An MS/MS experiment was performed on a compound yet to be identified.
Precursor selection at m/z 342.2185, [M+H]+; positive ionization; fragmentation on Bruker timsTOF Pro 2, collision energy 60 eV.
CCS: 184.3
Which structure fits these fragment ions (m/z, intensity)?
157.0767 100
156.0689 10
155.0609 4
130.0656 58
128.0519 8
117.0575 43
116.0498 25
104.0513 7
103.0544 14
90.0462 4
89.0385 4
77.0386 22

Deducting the [M+H]+ adduct from the precursor gives 342.2185 - 1.0073 = 341.2112 Da.
Neutral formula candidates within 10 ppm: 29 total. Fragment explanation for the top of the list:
C20H27N3O2 +2.6 ppm, 95%
C13H24FN9O +7.1 ppm, 65%
C15H25F2N7 -8.0 ppm, 60%
C25H27N -9.2 ppm, 57%
Assigned: C20H27N3O2; ppm error +2.6; rings + double bonds 9.
Diagnostic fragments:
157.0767 C10H9N2+, loss of C10H19NO2
156.0689 C10H8N2+, loss of C10H20NO2
155.0609 C10H7N2+, loss of C10H21NO2
128.0519 C9H6N+, loss of C11H22N2O2
117.0575 C8H7N+, loss of C12H21N2O2
104.0513 C7H6N+, loss of C13H22N2O2
77.0386 C6H5+, loss of C14H23N3O2; phenyl
Everything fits c1ccc(-n2ccc(CN(CC3CCCO3)CC3CCCO3)n2)cc1, a C20H27N3O2 molecule.
